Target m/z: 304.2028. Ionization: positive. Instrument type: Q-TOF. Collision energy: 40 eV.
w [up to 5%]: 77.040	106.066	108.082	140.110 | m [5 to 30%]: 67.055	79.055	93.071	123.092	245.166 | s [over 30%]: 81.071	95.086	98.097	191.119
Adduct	[M+H]+
Precursor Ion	C17H26N3O2+
Formula	C17H25N3O2
Smiles	CC(=O)NC1(c2noc(C3(C)CC=CCC3)n2)CCCCC1
